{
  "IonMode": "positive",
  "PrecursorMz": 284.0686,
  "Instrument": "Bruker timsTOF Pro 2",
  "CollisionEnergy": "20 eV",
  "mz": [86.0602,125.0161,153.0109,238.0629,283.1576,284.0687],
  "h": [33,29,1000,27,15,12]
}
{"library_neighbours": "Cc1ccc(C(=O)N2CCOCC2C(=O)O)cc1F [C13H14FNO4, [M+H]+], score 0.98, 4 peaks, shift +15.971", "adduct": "[M+H]+", "candidate_formulas": "C13H14ClNO4 (+0.7 ppm), C12H6FN7O (-1.6 ppm), C11H19ClFNS2 (-6.4 ppm), C19H9NO2 (-7.1 ppm), C14H9N3O4 (+7.1 ppm); 36 CHNOPSFCl formulas within 10 ppm", "formula": "C13H14ClNO4", "precursor_ion": "C13H15ClNO4+", "diagnostic_ions": "125.0161 = chlorobenzyl", "smiles": "Cc1ccc(C(=O)N2CCOCC2C(=O)O)cc1Cl"}
